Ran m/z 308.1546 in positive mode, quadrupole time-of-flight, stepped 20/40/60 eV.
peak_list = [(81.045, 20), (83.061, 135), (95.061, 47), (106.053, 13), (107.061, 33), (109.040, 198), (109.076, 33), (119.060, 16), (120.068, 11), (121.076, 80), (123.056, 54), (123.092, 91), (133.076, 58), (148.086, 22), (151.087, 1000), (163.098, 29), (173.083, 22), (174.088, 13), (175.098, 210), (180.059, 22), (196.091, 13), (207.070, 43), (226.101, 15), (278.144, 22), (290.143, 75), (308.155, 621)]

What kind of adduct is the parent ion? [M+H]+. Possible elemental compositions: C14H21N5OS (+2.1 ppm), C10H21N5O6 (-6.1 ppm), C16H22ClN3O (+7.1 ppm); 23 CHNOPSFCl formulas within 10 ppm. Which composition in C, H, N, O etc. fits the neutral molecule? C14H21N5OS. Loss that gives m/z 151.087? C6H11N3S. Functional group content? imidazole. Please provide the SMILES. Cn1ccnc1C1OCCC1Nc1nc(C(C)(C)C)ns1.
